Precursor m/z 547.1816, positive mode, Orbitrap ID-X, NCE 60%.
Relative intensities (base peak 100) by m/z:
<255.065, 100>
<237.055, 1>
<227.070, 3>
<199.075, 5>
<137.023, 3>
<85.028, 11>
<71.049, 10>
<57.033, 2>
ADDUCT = [M+H]+
FORMULA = C27H30O12
GROUPS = alcohol, glycoside, benzene ring
SMILES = CC1OC(Oc2ccc(-c3coc4cc(OC5OC(C)C(O)C(O)C5O)ccc4c3=O)cc2)C(O)C(O)C1O
